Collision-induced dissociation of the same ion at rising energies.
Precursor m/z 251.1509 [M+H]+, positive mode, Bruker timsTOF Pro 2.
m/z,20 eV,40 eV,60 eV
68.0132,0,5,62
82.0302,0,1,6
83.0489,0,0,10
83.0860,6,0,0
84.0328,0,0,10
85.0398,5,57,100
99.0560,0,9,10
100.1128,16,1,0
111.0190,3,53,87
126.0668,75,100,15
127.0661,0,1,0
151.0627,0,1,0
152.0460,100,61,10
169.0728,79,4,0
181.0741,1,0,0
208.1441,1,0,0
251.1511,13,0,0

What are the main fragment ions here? 169.0728 C6H9N4O2+; 152.0460 C6H6N3O2+; 126.0668 C5H8N3O+; 100.1128 C6H14N+; 83.0489 C5H7O+. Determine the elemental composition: C12H18N4O2. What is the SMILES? CCC1(CNC(=O)Nc2cc(OC)ncn2)CC1.
